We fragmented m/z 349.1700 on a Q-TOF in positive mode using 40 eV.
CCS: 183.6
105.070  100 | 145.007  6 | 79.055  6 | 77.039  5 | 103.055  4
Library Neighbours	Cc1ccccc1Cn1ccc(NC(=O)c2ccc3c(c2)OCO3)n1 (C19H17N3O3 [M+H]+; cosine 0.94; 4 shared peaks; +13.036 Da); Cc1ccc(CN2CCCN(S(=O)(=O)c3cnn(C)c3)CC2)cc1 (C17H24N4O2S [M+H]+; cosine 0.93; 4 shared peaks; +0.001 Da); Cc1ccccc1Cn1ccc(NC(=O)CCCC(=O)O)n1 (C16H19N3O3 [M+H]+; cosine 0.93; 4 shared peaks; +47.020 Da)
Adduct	[M+H]+
Formula	C17H24N4O2S
Diagnostic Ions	77.039 = phenyl
Groups	secondary amine, sulfonamide, benzene ring, piperidine, pyrazole
Smiles	Cc1ccccc1CNC1CCN(S(=O)(=O)c2cnn(C)c2)CC1
